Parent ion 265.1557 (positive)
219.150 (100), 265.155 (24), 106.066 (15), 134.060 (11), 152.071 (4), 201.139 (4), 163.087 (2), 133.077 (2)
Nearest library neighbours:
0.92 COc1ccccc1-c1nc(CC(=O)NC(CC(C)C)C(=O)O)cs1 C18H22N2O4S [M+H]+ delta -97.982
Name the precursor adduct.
[M+H]+
How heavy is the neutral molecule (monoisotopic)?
264.1474
Formula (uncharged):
C14H20N2O3
Annotate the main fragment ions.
219.150 C13H19N2O+; 134.060 C8H8NO+; 106.066 C7H8N+
Neutral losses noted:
CH2O2 (formic acid (or H2O + CO)) to 219.150
Propose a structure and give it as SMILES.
Cc1cc(C)nc(C(=O)NC(CC(C)C)C(=O)O)c1
Which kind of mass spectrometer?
Bruker timsTOF Pro 2
Energy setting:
20 eV
Collision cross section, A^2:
168.6
